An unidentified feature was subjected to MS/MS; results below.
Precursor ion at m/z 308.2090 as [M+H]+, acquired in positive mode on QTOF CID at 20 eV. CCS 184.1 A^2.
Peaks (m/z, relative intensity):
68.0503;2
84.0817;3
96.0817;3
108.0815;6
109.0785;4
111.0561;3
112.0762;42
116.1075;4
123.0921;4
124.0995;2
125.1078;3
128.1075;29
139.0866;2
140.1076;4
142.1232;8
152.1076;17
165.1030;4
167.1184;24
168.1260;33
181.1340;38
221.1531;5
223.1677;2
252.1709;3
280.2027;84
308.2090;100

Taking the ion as [M+H]+, the neutral mass is 308.2090 - 1.0073 = 307.2017 Da.
Even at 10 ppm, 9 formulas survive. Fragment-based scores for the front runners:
C12H26FN5O3 -0.8 ppm, 68%
C13H30N3O3P -2.5 ppm, 67%
C15H25N5O2 +2.9 ppm, 99%
C14H30ClN3O2 -3.0 ppm, 39%
C10H23F2N9 -8.9 ppm, 42%
The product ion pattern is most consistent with C15H25N5O2 (mass error +2.9 ppm, RDBE 6).
The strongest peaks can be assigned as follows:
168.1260 C7H14N5+, loss of C8H12O2
128.1075 C7H14NO+, loss of C8H12N4O
116.1075 C6H14NO+, loss of C9H12N4O
112.0762 C6H10NO+, loss of C9H16N4O
108.0815 C7H10N+, loss of C8H16N4O2
96.0817 C6H10N+, loss of C9H16N4O2
Bond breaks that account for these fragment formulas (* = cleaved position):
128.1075 *CN1CC(C)OC(C)C1
116.1075 *N1CC(C)OC(C)C1
112.0762 *CC(=O)NCC1CC1
The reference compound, C(NC(=O)Cn1cc(CN2CC(C)OC(C)C2)nn1)C1CC1, has the formula C15H25N5O2.
